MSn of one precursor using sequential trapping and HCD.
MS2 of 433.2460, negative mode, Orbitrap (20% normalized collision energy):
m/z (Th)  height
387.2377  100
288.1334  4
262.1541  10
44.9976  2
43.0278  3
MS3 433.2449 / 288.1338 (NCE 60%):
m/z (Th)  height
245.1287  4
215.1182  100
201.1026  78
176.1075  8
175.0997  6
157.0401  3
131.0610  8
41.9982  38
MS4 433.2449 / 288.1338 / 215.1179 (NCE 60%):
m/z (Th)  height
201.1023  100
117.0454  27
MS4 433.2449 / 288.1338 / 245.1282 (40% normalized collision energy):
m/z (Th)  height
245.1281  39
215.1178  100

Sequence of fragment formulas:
C22H33N4O5-, minus C7H15NO2 gives C15H18N3O3-, minus C2H3NO2 gives C13H15N2O-
C22H33N4O5-, minus C7H15NO2 gives C15H18N3O3-, minus CHNO gives C14H17N2O2-
ADDUCT	[M+HCOO]-
FORMULA	C21H32N4O3
SMILES	CC(C)(C)C(=O)Nc1ccc(C(=O)NCCNC(=O)NC2CCCCC2)cc1
